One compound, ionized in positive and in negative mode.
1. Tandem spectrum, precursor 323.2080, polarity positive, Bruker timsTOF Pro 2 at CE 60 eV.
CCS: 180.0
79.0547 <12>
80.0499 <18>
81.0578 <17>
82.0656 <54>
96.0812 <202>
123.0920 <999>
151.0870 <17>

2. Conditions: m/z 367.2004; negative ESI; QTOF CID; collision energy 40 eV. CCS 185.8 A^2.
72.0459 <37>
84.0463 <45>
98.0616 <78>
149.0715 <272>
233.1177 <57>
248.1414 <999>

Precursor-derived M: 322.2007 from 323.2080 as [M+H]+, 322.2022 from 367.2004 as [M+HCOO]-.
FORMULA	C16H26N4O3
FRAGMENTS	from the [M+HCOO]- precursor, 248.1414 C13H18N3O2-; 149.0715 C8H9N2O-; 98.0616 C5H8NO-; 84.0463 C4H6NO-; 72.0459 C3H6NO-
SMILES	CNC(=O)CC1(O)CCCN(C(=O)Cc2c(C)nn(C)c2C)C1
